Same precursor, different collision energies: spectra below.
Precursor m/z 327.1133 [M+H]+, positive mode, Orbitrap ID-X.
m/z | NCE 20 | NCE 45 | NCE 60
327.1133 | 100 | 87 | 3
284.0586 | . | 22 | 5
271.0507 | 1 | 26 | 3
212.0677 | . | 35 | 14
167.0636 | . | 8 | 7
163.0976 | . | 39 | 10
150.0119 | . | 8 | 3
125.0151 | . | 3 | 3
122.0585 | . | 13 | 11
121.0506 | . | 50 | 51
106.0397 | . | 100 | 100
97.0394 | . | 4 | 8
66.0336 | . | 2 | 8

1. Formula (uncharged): C14H14N8S
2. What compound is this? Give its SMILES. n1c(-c2cc(CC(C)C)[nH]n2)sc2nnc(-c3cnccn3)n12
